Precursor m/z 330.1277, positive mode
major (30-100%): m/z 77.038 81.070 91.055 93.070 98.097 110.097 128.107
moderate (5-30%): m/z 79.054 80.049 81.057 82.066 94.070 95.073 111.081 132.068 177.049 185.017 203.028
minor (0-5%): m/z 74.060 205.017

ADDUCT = [M+H]+
FORMULA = C17H19N3O2S
FRAGMENTS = 128.107 C7H14NO+; 110.097 C7H12N+; 93.070 C7H9+; 91.055 C7H7+; 77.038 C6H5+
SMILES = c1ccccc1-c1nscc1NC(=O)NC1CCOC1C1CC1
INSTRUMENT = Bruker timsTOF Pro 2
COLLISION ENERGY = 40 eV
CCS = 173.3
